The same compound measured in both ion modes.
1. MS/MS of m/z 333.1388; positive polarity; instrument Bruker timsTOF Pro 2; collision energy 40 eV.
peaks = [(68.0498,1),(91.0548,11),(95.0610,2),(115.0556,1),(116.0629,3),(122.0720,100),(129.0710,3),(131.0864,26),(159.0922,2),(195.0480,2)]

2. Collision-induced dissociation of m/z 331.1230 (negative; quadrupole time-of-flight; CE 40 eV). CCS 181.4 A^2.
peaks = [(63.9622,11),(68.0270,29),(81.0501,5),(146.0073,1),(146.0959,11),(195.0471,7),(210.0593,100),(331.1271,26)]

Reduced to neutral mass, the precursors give 332.1315 from 333.1388 as [M+H]+, 332.1303 from 331.1230 as [M-H]-.
{"formula": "C16H20N4O2S", "fragments": "from the [M+H]+ precursor, 131.0864 C10H11+; 129.0710 C10H9+; 122.0720 C6H8N3+; 116.0629 C9H8+; 91.0548 C7H7+", "smiles": "O=S(=O)(NC1CCCn2ncnc21)c1ccc2c(c1)CCCC2"}
